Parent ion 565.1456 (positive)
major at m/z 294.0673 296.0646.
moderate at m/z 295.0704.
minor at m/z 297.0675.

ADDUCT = [2M+Na]+
NEUTRAL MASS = 271.0775
FORMULA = C13H15ClFNO2
INSTRUMENT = Bruker timsTOF Pro 2
COLLISION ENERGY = 40 eV
CCS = 222.0
